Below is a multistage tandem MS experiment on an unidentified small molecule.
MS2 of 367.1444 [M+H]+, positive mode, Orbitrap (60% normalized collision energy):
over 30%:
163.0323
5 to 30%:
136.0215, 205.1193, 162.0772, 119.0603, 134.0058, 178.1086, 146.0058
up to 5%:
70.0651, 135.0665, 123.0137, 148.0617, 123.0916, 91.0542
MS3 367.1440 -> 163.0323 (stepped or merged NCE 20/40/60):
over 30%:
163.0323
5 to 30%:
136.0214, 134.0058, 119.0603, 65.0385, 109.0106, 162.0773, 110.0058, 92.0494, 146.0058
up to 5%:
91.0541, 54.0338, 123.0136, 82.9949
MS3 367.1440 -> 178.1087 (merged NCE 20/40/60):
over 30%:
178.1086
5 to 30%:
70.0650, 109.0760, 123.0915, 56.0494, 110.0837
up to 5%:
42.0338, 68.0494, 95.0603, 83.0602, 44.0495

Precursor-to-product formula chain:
C17H19N8S+ -(C9H12N6)-> C8H7N2S+
C17H19N8S+ -(C9H7N3S)-> C8H12N5+
Q: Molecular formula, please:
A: C17H18N8S
Q: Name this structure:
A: 1-{[3-(THIOPHEN-2-YL)-1H-PYRAZOL-4-YL]METHYL}-4-{[1,2,4]TRIAZOLO[4,3-B]PYRIDAZIN-7-YL}PIPERAZINE
Q: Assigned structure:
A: c1csc(-c2[nH]ncc2CN2CCN(c3cnn4cnnc4c3)CC2)c1
